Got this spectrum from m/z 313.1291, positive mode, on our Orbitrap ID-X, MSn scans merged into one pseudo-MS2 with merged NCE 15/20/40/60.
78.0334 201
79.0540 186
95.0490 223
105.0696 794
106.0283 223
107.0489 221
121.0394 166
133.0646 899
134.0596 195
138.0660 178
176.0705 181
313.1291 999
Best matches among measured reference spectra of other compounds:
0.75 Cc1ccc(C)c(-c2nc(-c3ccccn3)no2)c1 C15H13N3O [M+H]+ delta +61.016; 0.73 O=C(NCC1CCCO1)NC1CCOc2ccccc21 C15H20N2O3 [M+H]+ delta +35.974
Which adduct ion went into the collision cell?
[M+H]+
Composition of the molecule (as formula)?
C16H16N4O3
Formula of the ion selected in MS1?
C16H17N4O3+
Ring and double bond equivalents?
11
Proposed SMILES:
CC(=NNC(=O)c1cccnc1)c1ccccc1OCC(N)=O
